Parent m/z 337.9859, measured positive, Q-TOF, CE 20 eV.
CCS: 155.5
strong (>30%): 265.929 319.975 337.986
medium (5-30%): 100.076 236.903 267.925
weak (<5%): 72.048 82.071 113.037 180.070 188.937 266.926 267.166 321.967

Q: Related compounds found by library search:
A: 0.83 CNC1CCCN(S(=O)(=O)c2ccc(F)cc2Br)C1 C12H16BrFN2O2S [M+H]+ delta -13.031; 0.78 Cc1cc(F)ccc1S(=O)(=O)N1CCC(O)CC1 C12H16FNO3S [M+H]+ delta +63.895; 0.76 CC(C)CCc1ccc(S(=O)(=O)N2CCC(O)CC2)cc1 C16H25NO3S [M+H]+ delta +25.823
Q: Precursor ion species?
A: [M+H]+
Q: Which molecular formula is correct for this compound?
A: C11H13BrFNO3S
Q: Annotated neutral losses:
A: H2O (water) to 319.975
Q: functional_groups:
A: alcohol; sulfonamide; benzene ring; piperidine; aryl fluoride; aryl bromide
Q: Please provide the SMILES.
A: Brc1cc(F)ccc1S(=O)(=O)N1CCC(O)CC1
